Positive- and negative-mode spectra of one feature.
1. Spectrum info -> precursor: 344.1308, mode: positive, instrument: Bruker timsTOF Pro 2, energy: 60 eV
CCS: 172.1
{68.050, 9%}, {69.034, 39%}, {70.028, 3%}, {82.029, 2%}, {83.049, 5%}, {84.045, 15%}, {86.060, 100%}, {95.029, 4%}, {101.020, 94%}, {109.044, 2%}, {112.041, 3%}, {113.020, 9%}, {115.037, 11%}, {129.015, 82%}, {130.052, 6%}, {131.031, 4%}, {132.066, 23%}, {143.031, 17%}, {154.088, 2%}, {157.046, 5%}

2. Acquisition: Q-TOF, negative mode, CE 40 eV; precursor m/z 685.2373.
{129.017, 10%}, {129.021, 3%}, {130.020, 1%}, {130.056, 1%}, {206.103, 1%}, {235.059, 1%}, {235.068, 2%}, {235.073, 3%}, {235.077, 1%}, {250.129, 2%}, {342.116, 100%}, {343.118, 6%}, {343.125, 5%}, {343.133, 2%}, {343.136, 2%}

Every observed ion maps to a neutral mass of 343.1235 from 344.1308 as [M+H]+, 343.1223 from 685.2373 as [2M-H]-.
{"formula": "C16H19F2NO5", "fragments": "from the [2M-H]- precursor, 342.116 C16H18F2NO5-", "smiles": "CC(C)C(Oc1ccc(F)cc1F)C(=O)N1CCOC(C(=O)O)C1"}
